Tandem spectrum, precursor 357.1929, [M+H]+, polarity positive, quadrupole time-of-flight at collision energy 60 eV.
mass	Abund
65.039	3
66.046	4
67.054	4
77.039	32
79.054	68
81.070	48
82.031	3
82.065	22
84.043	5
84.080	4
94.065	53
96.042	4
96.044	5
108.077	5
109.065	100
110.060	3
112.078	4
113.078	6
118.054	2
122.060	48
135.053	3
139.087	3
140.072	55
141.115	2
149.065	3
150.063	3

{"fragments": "109.065 C7H9O+, 94.065 C6H8N+, 79.054 C6H7+", "formula": "C19H24N4O3", "rdbe": "10", "groups": "amide; lactam", "smiles": "CC1=C(C(=O)N2CC(N3CC(c4nc(C5CC5)no4)CC3=O)C2)CCC1", "name": "4-(3-cyclopropyl-1,2,4-oxadiazol-5-yl)-1-[1-(2-methylcyclopent-1-ene-1-carbonyl)azetidin-3-yl]pyrrolidin-2-one"}
